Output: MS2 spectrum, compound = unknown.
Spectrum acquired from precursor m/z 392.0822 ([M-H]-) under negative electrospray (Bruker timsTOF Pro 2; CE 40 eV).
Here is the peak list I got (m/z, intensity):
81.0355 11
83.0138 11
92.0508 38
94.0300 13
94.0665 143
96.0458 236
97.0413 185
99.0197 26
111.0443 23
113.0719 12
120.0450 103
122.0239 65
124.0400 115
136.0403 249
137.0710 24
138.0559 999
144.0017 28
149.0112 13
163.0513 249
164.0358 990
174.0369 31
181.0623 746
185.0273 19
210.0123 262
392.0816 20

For [M-H]- the neutral molecule weighs 392.0822 + 1.0073 = 393.0895.
168 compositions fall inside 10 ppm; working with C18H17ClFN3O4 (+0.8 ppm; RDBE 11).
Identify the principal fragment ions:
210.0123 C10H6ClFNO-, loss of C8H10N2O3
181.0623 C8H9N2O3-, loss of C10H7ClFNO
164.0358 C8H6NO3-, loss of C10H10ClFN2O
138.0559 C7H8NO2-, loss of C11H8ClFN2O2
136.0403 C7H6NO2-, loss of C11H10ClFN2O2
Solution: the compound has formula C18H17ClFN3O4 and SMILES Cc1cc(O)cc(=O)n1CC(=O)NC1CC(=O)N(c2ccc(Cl)c(F)c2)C1.
